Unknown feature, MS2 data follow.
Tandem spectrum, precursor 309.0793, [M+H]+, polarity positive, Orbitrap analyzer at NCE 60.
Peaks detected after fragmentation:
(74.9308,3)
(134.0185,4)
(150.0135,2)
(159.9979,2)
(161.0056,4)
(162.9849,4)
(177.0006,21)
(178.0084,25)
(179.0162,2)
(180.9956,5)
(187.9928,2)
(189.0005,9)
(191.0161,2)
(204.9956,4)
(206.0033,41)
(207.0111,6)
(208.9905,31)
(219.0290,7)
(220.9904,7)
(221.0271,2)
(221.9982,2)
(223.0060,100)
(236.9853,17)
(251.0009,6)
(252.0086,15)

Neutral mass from [M+H]+: 309.0793 - 1.0073 = 308.0720 Da.
How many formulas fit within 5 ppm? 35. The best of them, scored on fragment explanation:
C9H15F3O8 +0.4 ppm, 95%
C15H16O5S +0.6 ppm, 99%
C13H18F2O2S2 +1.3 ppm, 77%
C15H16O5S explains the most fragment signal, so it is taken as the formula (+0.6 ppm, 8 rings plus double bonds).
MS2 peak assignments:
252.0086 C11H8O5S+, loss of C4H9
223.0060 C10H7O4S+, loss of C5H10O
206.0033 C10H6O3S+, loss of C5H11O2
178.0084 C9H6O2S+, loss of C6H11O3
177.0006 C9H5O2S+, loss of C6H12O3
With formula C15H16O5S, the structure that explains the spectrum is COc1ccc2cc(C(=O)OC(C)C)sc(=O)c2c1OC.
Name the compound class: Organoheterocyclic compounds / Isothiochromenes
